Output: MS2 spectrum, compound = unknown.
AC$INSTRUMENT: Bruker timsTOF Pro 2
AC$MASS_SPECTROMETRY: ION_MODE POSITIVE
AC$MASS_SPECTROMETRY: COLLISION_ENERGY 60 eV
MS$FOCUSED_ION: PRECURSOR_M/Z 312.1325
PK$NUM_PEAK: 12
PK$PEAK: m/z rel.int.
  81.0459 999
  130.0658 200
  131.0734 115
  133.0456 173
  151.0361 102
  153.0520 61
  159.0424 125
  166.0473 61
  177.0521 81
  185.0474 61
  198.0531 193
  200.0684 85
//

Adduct [M+H]+ -> M = 312.1325 - 1.0073 = 311.1252 Da
Of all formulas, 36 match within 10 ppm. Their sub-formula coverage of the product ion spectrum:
C10H14FN9O2 -0.7 ppm, 70%
C10H22FN5OS2 +0.8 ppm, 77%
C15H16F3N3O +2.2 ppm, 81%
C8H19FN7O3P -6.0 ppm, 71%
C11H23FN3O2PS +6.3 ppm, 66%
Assigned: C15H16F3N3O; ppm error +2.2; rings + double bonds 8.
Reading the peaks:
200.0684 C10H9F3N+, loss of C5H8N2O
198.0531 C10H7F3N+, loss of C5H10N2O
177.0521 C8H8F3O+, loss of C7H9N3
159.0424 C8H6F3+, loss of C7H11N3O
131.0734 C9H9N+, loss of C6H8F3N2O
Explained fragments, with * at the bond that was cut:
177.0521 *OC(*)c1ccc(C(F)(F)F)cc1
159.0424 *C(*)c1ccc(C(F)(F)F)cc1
Structure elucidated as FC(F)(F)c1ccc(C2CN(Cc3cc[nH]n3)CCO2)cc1; its formula is C15H16F3N3O.
